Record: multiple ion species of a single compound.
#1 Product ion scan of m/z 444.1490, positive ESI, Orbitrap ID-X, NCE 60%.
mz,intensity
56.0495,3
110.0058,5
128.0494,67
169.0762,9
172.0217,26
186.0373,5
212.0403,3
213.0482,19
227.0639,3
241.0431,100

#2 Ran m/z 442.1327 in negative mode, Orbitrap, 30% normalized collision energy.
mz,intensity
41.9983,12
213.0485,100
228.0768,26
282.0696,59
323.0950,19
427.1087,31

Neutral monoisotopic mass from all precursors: 443.1417 from 444.1490 as [M+H]+, 443.1400 from 442.1327 as [M-H]-.
Formula: C24H21N5O2S
Fragments: from the [M-H]- precursor, 427.1087 C23H17N5O2S-, 228.0768 C12H10N3O2-, 213.0485 C12H9N2S-, 41.9983 CNO-
Smiles: Cc1nn(-c2ccccc2)c2sc(C(=O)Nc3c(C)n(C)n(-c4ccccc4)c3=O)cc12
